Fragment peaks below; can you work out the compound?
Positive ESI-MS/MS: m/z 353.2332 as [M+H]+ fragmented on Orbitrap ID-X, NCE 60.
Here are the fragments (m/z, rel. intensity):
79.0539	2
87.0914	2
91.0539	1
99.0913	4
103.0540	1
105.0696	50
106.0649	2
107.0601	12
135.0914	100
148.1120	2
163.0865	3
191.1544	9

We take [M+H]+, so the intact neutral weighs 353.2332 - 1.0073 = 352.2259 Da.
Elemental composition C21H28N4O (-1.1 ppm, RDBE 10), picked from 12 formulas within 5 ppm.
Identify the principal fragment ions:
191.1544 C12H19N2+, loss of C9H10N2O
163.0865 C9H11N2O+, loss of C12H18N2
135.0914 C8H11N2+, loss of C13H18N2O
107.0601 C6H7N2+, loss of C15H22N2O
105.0696 C8H9+, loss of C13H20N4O
99.0913 C5H11N2+, loss of C16H18N2O
Candidate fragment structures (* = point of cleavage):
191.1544 *N1CCN(CCc2ccccc2)CC1
163.0865 *C(=O)Cc1cnn2c1CCCC2
135.0914 *Cc1cnn2c1CCCC2
105.0696 *CCc1ccccc1
Assigned: 1-[4-(2-phenylethyl)piperazin-1-yl]-2-{4H,5H,6H,7H-pyrazolo[1,5-a]pyridin-3-yl}ethan-1-one / C21H28N4O / c12c(CC(=O)N3CCN(CCc4ccccc4)CC3)cnn1CCCC2
